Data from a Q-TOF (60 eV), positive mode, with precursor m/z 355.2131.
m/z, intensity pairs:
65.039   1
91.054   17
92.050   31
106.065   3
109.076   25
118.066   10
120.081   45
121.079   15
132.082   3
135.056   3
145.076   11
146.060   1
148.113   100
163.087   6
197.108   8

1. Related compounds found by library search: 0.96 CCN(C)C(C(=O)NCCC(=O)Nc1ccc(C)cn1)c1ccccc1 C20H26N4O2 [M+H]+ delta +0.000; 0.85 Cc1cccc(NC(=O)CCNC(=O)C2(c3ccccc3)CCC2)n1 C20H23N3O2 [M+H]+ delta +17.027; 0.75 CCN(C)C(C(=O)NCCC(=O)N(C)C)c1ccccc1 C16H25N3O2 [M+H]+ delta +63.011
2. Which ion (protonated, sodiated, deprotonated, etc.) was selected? [M+H]+
3. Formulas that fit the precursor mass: C20H26N4O2 (+0.7 ppm), C20H34OS2 (+2.0 ppm), C12H31ClN8S (-6.4 ppm), C16H22N10 (+8.3 ppm), C20H31FO2S (+8.3 ppm); 38 CHNOPSFCl formulas within 10 ppm
4. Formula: C20H26N4O2
5. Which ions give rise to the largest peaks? 163.087 C9H11N2O+, 148.113 C10H14N+, 145.076 C9H9N2+, 120.081 C8H10N+, 118.066 C8H8N+, 109.076 C6H9N2+, 92.050 C6H6N+, 91.054 C7H7+
6. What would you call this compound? 3-{2-[ethyl(methyl)amino]-2-phenylacetamido}-N-(6-methylpyridin-2-yl)propanamide
7. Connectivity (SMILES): c1cc(C)nc(NC(=O)CCNC(=O)C(c2ccccc2)N(C)CC)c1
